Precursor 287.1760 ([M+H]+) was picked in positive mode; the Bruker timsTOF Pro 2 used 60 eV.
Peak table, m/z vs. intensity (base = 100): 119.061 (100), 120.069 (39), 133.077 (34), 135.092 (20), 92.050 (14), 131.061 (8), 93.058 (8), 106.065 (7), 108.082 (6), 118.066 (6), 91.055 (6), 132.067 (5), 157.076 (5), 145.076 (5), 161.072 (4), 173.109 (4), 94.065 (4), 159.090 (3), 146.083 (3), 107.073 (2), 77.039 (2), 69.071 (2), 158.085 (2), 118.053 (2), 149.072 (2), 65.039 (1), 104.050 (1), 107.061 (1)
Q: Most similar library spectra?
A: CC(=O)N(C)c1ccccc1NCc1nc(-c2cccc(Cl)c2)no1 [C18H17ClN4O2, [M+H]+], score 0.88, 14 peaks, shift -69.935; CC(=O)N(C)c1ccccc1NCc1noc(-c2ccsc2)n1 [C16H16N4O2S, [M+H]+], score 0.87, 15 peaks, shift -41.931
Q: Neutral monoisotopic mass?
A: 286.1681
Q: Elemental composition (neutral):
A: C17H22N2O2
Q: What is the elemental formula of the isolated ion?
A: C17H23N2O2+
Q: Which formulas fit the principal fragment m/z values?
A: 133.077 C8H9N2+, 120.069 C7H8N2+, 119.061 C7H7N2+
Q: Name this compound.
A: 5-(3-cyclopropylpropanoyl)-1,3-dimethyl-2,3,4,5-tetrahydro-1H-1,5-benzodiazepin-2-one
Q: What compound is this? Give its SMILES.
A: CC1CN(C(=O)CCC2CC2)c2ccccc2N(C)C1=O
